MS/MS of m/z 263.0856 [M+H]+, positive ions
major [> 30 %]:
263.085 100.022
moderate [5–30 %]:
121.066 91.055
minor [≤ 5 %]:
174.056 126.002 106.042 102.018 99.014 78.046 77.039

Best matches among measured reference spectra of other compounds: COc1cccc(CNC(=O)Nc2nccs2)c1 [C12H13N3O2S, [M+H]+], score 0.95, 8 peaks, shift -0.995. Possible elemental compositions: C13H14N2O2S (+2.8 ppm), C15H12F2O2 (-8.4 ppm), C15H15ClO2 (+8.6 ppm); 32 CHNOPSFCl formulas within 10 ppm. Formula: C13H14N2O2S. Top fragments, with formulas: 121.066 C8H9O+; 100.022 C4H6NS+; 91.055 C7H7+. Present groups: amide; methoxy; benzene ring; thiazole. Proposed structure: c1(C(=O)NCc2cccc(OC)c2)cnc(C)s1. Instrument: Bruker timsTOF Pro 2. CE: stepped 20/40/60 eV. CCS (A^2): 168.4.
